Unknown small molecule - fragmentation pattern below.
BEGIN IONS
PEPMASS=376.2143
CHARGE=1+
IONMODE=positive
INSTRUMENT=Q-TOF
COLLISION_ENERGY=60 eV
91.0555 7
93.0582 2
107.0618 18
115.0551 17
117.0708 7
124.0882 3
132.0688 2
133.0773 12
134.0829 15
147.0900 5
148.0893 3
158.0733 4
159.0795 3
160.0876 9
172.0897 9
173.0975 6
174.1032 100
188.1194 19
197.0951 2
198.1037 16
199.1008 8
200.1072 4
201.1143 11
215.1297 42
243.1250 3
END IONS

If [M+H]+ is correct, the neutral compound is 376.2143 - 1.0073 = 375.2070 Da.
At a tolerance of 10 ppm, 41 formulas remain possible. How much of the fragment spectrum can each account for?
C19H26FN5O2 -0.1 ppm, 95%
C20H30N3O2P -1.4 ppm, 94%
C21H30ClN3O -1.9 ppm, 94%
C22H25N5O +3.0 ppm, 94%
C19H29N5OS -6.0 ppm, 94%
Tie-break: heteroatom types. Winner C22H25N5O (+3.0 ppm, RDBE 13); runner-up C19H26FN5O2 needs more element kinds.
What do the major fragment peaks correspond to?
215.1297 C12H15N4+, loss of C10H11NO
198.1037 C12H12N3+, loss of C10H14N2O
174.1032 C10H12N3+, loss of C12H14N2O
115.0551 C9H7+, loss of C13H19N5O
107.0618 C6H7N2+, loss of C16H19N3O
Proposed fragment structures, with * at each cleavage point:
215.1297 *Cc1c(C)nn(-c2nc(C)cc(C)n2)c1C
115.0551 *C1(c2ccccc2)CC1
107.0618 *c1nc(C)cc(C)n1
All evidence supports C22H25N5O with the connectivity Cc1cc(C)nc(-n2nc(C)c(CC(=O)NC3(c4ccccc4)CC3)c2C)n1.
